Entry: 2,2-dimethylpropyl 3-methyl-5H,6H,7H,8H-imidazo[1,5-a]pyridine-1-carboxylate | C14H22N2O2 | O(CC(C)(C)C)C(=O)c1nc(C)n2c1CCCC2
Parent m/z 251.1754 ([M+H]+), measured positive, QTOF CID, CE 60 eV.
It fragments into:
Mz: 163.0872, i: 100, id: C9H11N2O+ | Mz: 94.0654, i: 35 | Mz: 77.0388, i: 19, id: C6H5+ | Mz: 94.0528, i: 18, id: C5H6N2+ | Mz: 67.0548, i: 16, id: C5H7+ | Mz: 108.0812, i: 14 | Mz: 107.0613, i: 13, id: C6H7N2+ | Mz: 80.0498, i: 13
Collision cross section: 163.1
